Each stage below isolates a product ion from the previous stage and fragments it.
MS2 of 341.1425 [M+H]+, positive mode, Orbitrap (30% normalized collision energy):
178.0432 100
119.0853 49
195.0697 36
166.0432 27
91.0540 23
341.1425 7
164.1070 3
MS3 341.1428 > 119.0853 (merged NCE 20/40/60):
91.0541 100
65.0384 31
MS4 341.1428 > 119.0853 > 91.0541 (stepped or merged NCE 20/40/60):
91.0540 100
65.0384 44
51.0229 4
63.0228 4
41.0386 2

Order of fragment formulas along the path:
C18H21N4OS+ -(C9H10N4OS)-> C9H11+ -(C2H4)-> C7H7+
Formula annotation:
C18H20N4OS
In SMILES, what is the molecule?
c1cccc(C(CC)C(=O)NCCc2csc(-n3cccn3)n2)c1
